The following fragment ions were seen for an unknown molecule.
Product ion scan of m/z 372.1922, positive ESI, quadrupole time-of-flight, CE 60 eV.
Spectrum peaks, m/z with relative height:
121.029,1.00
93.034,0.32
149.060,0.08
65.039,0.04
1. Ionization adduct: [M+H]+
2. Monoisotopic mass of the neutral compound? 371.1845
3. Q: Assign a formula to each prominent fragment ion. 149.060 C9H9O2+; 121.029 C7H5O2+; 93.034 C6H5O+; 65.039 C5H5+
4. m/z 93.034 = C6H5O+
5. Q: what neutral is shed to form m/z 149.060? C11H17N3O2
6. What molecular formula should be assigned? C20H25N3O4
7. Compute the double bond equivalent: 10
8. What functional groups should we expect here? amide; methoxy; benzene ring; piperidine
9. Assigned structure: CCOc1ccc(C(=O)N2CCC(OC)(c3nc(C4CC4)no3)CC2)cc1
10. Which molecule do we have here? 4-(3-cyclopropyl-1,2,4-oxadiazol-5-yl)-1-(4-ethoxybenzoyl)-4-methoxypiperidine
